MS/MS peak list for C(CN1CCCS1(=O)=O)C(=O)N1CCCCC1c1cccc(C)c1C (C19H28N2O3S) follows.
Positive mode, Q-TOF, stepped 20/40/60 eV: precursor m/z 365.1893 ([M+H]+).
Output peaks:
Tall [>30%]	119.0864 [C9H11+] 134.0279 [C4H8NO2S+] 173.1332 [C13H17+] 365.1895 [C19H29N2O3S+]
Medium [5-30%]	145.1018 [C11H13+] 190.1596 [C13H20N+] 193.0650
CCS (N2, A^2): 183.4
